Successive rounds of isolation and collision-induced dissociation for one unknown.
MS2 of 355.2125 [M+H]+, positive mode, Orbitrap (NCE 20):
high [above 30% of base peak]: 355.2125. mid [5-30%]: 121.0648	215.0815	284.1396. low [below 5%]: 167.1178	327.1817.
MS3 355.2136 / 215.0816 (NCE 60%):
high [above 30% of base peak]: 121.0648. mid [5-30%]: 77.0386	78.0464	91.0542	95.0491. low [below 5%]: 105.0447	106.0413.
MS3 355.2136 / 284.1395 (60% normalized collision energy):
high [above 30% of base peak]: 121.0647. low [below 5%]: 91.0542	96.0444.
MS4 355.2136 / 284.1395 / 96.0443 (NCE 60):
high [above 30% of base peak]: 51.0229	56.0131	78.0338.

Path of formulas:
C20H27N4O2+, minus C8H16N2 gives C12H11N2O2+
C20H27N4O2+, minus C4H9N gives C16H18N3O2+, minus C11H12N2O gives C5H6NO+
1. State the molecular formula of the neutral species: C20H26N4O2
2. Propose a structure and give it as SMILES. c1(C(=O)N2CCC(N3CCCC3)C2)cnn(Cc2ccc(OC)cc2)c1
